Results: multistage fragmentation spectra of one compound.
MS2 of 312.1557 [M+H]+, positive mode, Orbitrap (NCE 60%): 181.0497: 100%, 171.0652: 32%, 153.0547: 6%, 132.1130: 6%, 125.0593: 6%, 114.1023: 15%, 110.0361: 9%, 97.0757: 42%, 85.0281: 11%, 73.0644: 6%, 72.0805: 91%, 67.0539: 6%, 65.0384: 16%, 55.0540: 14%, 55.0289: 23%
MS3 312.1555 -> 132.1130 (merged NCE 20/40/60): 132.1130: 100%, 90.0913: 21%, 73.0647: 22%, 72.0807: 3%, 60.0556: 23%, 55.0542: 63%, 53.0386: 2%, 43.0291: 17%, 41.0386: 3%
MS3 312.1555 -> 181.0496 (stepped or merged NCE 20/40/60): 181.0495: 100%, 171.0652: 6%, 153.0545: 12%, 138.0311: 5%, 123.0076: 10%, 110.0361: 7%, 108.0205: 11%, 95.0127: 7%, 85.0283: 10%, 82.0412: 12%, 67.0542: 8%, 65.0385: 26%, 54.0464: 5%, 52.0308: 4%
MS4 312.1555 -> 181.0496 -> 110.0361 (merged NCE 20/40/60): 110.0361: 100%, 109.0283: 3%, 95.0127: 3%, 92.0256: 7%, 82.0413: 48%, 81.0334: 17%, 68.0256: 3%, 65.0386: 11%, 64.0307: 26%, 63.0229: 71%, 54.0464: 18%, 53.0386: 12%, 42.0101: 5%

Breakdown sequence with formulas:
C14H22N3O5+ -(C9H8O4)-> C5H14N3O+
C14H22N3O5+ -(C5H13N3O)-> C9H9O4+ -(C3H3O2)-> C6H6O2+
FORMULA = C14H21N3O5
NP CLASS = Shikimates and Phenylpropanoids / Phenolic acids (C6-C1) / Simple phenolic acids
SMILES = COc1cc(C(=O)OCCCCN=C(N)N)cc(OC)c1O
NAME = Leonurine
MAIN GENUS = Leonurus
